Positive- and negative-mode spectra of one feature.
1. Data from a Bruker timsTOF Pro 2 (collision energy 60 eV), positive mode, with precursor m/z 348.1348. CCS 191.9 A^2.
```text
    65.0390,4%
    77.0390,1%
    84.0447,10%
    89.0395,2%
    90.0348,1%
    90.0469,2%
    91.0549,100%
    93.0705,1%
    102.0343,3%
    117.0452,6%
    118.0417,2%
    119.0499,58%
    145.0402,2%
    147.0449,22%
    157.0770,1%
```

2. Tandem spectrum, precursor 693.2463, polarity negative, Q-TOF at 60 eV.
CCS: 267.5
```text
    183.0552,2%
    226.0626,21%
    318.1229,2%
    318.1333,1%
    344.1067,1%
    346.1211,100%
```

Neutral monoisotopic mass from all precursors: 347.1275 from 348.1348 as [M+H]+; 347.1268 from 693.2463 as [2M-H]-.
- State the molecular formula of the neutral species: C20H17N3O3
- Note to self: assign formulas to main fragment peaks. from the [2M-H]- precursor, 346.1211 C20H16N3O3-, 226.0626 C12H8N3O2-
- Structure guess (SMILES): Cc1cc(=O)[nH]c(-c2cccc(NC(=O)c3ccc4c(c3)COC4)c2)n1
